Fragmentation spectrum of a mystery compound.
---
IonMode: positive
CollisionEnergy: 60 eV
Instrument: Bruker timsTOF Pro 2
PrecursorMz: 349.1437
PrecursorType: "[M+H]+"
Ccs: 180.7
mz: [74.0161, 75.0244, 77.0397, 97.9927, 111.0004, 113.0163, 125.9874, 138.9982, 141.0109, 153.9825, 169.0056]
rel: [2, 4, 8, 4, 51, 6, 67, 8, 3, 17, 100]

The [M+H]+ assignment implies a neutral mass of 349.1437 - 1.0073 = 348.1364 Da.
Taking C17H21ClN4O2 from the 82 candidates at 10 ppm (+3.2 ppm error, RDBE 9).
Which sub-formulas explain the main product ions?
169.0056 C8H6ClO2+, loss of C9H16N4
113.0163 C6H6Cl+, loss of C11H16N4O2
111.0004 C6H4Cl+, loss of C11H18N4O2
77.0397 C6H5+, loss of C11H17ClN4O2; phenyl
75.0244 C6H3+, loss of C11H19ClN4O2
Fragment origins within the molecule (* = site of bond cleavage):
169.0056 *C(=O)c1ccc(Cl)cc1OC
113.0163 *c1ccc(Cl)cc1*
111.0004 *c1ccc(Cl)cc1*
Note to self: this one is CCn1cnnc1C1CCN(C(=O)c2ccc(Cl)cc2OC)CC1, C17H21ClN4O2.
